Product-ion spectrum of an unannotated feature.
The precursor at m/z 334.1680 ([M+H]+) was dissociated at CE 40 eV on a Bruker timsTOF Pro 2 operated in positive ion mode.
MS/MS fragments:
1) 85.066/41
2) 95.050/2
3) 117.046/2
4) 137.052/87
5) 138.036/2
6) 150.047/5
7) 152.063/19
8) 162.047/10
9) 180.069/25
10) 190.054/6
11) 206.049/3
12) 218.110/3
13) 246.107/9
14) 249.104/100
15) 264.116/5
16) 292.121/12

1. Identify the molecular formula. C16H20FN5O2
2. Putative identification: N-{3-fluoro-4-[1-(propan-2-yl)-1H-1,2,3,4-tetrazol-5-yl]phenyl}-5-methyloxolane-2-carboxamide
3. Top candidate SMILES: CC1CCC(C(=O)Nc2ccc(-c3nnnn3C(C)C)c(F)c2)O1
